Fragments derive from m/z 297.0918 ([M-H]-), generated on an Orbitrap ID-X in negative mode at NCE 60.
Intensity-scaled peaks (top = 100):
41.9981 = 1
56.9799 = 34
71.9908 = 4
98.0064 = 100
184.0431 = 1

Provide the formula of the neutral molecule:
C13H18N2O4S
Structure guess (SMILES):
Cc1nscc1C(=O)N(CCC(=O)O)CC1CCCO1
